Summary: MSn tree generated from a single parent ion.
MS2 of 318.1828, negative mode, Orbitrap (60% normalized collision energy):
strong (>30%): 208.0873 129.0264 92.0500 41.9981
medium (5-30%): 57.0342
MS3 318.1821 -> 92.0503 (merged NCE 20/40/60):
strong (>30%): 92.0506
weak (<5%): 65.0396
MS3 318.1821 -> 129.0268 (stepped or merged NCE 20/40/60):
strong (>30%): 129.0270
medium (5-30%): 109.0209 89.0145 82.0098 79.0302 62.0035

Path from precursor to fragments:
C17H24N3O3- -(C11H18N2O3)-> C6H6N-
1. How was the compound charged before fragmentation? [M-H]-
2. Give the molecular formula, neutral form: C17H25N3O3
3. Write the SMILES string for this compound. CCCNC(=O)c1cccc(NC(=O)N2CCOCC(C)C2)c1
